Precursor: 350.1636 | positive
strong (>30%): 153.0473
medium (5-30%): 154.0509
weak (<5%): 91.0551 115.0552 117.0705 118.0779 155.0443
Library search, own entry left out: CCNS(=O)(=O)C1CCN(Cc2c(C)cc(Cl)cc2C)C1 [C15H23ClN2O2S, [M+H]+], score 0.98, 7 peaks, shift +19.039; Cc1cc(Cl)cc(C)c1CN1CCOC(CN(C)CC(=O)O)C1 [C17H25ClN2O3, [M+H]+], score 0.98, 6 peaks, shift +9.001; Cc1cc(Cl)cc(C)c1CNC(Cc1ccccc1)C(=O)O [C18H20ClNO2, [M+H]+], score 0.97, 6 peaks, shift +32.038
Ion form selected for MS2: [M+H]+
Exact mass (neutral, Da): 349.1557
Which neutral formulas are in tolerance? C14H25FN3O4P (-1.0 ppm), C9H26ClFN7O2P (+1.5 ppm), C18H24ClN3O2 (+1.8 ppm), C9H25F2N7OS2 (+9.5 ppm); 54 CHNOPSFCl formulas within 10 ppm
Proposed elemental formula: C18H24ClN3O2
Which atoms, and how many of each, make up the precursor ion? C18H25ClN3O2+
Which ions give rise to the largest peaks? 153.0473 C9H10Cl+; 115.0552 C9H7+
SMILES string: Cc1noc(C(NCc2c(C)cc(Cl)cc2C)C2CCOCC2)n1
Putative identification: [(4-chloro-2,6-dimethylphenyl)methyl][(3-methyl-1,2,4-oxadiazol-5-yl)(oxan-4-yl)methyl]amine
Instrument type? Bruker timsTOF Pro 2
CE: 40 eV
Collision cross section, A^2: 181.3
